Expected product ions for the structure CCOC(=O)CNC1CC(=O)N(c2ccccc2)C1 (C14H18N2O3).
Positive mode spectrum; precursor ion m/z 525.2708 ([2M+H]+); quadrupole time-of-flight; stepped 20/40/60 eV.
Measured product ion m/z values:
m/z 104.0709; 4 <C4H10NO2+> | 118.0659; 32 <C8H8N+> | 134.0842; 5 <C8H10N2+> | 147.0928; 4 <C9H11N2+> | 160.0762; 17 <C10H10NO+> | 189.1031; 7 <C11H13N2O+> | 221.1272; 3 | 263.1400; 100 <C14H19N2O3+>.
CCS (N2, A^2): 217.5
